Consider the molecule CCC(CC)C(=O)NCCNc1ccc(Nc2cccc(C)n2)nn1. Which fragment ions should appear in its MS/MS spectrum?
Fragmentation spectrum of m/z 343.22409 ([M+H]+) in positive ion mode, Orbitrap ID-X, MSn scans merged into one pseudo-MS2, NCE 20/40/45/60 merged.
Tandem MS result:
strong (>30%): 142.12251 [C8H16NO+] 185.08213 [C10H9N4+] 202.10866 [C10H12N5+] 228.12435 [C12H14N5+] 245.15085 [C12H17N6+] 343.22364 [C18H27N6O+]
medium (5-30%): 44.04948 [C2H6N+] 53.03855 [C4H5+] 65.03850 [C5H5+] 71.08542 [C5H11+] 80.04939 [C5H6N+] 92.04939 [C6H6N+] 98.05997 [C5H8NO+] 158.07119
weak (<5%): 41.03860 [C3H5+] 43.05423 [C3H7+] 100.11185 [C6H14N+] 107.06030 [C6H7N2+] 110.05998 [C6H8NO+] 131.06032
